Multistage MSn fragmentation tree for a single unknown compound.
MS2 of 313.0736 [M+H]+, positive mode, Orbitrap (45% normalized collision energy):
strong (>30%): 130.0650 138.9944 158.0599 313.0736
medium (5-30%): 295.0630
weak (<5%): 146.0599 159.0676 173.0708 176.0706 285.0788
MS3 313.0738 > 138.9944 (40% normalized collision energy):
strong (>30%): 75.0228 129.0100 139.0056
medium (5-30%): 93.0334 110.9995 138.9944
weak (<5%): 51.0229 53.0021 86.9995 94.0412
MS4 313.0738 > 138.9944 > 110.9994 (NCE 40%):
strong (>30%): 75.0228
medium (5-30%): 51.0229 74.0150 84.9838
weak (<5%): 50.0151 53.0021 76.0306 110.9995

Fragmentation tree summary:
C17H14ClN2O2+ -(C10H10N2O)-> C7H4ClO+ -(CO)-> C6H4Cl+
Q: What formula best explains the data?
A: C17H13ClN2O2
Q: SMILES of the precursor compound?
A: O=C(NCc1ccc(-c2ccco2)nc1)c1ccccc1Cl
